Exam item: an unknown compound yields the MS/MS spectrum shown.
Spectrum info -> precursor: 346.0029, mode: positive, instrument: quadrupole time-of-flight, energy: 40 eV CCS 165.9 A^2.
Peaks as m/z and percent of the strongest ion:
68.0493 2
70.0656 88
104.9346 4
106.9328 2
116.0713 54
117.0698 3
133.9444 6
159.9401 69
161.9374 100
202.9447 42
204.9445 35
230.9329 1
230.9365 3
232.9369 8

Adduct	[M+H]+
Formula	C11H12BrN3O5
Groups	carboxylic acid, amide, pyrrolidine, pyrimidine, aryl bromide
Smiles	O=C(O)C1CCCN1C(=O)Cn1cc(Br)c(=O)[nH]c1=O
